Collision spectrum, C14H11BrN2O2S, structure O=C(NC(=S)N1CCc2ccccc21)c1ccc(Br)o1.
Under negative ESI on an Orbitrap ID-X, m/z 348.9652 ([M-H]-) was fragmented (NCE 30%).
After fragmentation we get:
57.9750 / 77
78.9180 / 100
116.0496 / 8
118.0652 / 76
